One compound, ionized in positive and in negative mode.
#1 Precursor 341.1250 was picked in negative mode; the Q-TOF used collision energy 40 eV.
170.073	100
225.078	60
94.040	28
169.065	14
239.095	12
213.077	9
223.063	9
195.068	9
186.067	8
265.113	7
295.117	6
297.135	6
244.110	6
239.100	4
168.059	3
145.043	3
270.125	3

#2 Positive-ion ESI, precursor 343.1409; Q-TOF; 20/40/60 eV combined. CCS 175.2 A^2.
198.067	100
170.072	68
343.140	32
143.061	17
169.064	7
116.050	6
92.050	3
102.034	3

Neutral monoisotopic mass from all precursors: 342.1323 from 341.1250 as [M-H]-; 342.1336 from 343.1409 as [M+H]+.
formula	C17H18N4O4
fragments	from the [M-H]- precursor, 239.095 C13H11N4O-; 225.078 C12H9N4O-; 213.077 C11H9N4O-; 170.073 C10H8N3-; 94.040 C4H4N3-
smiles	O(C)C1(C(=O)O)CCN(C(=O)c2cccc(Nc3cnccn3)c2)C1
